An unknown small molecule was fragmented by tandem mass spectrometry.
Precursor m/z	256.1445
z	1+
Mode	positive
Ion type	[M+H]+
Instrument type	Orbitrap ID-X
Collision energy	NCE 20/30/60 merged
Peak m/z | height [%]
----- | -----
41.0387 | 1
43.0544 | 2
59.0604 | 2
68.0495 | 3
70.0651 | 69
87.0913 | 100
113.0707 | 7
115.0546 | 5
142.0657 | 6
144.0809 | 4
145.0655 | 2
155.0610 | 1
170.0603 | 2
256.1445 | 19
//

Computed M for [M+H]+: 256.1445 - 1.0073 = 255.1372
With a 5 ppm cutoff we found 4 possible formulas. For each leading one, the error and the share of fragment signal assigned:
C15H17N3O +0.2 ppm, 47%
C7H19ClFN7 -0.9 ppm, 38%
C7H21N5O3S +2.8 ppm, 38%
C12H18FN3O2 -4.2 ppm, 38%
Formula C15H17N3O matches the most product ion signal (+0.2 ppm, 9 rings plus double bonds).
How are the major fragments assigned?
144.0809 C10H10N+, loss of C5H8N2O
142.0657 C10H8N+, loss of C5H10N2O
113.0707 C5H9N2O+, loss of C10H9N
87.0913 C4H11N2+, loss of C11H7NO
70.0651 C4H8N+, loss of C11H10N2O; pyrrolinium (proline/pyrrolidine immonium)
Putative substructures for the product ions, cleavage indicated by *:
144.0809 *Nc1cccc2ccccc12
142.0657 *Nc1cccc2ccccc12
113.0707 *C(=O)NC1CCNC1
87.0913 *NC1CCNC1
Candidate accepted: O=C(Nc1cccc2ccccc12)NC1CCNC1, C15H17N3O.
